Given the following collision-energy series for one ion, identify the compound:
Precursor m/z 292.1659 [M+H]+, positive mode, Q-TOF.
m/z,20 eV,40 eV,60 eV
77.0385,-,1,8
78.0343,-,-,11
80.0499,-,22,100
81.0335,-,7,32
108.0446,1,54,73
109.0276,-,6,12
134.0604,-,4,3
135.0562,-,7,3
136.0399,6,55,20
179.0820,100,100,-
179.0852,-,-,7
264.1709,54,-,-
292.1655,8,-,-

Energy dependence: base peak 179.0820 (C9H11N2O2+) at low CE -> 80.0499 (C5H6N+) at high CE.
- Can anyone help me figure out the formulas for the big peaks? 264.1709 C14H22N3O2+; 179.0820 C9H11N2O2+; 136.0399 C7H6NO2+; 108.0446 C6H6NO+; 81.0335 C5H5O+; 80.0499 C5H6N+; 78.0343 C5H4N+
- What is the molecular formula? C15H21N3O3
- SMILES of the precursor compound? CC(C)CC1C(=O)NCCN1C(=O)c1ocnc1C1CC1
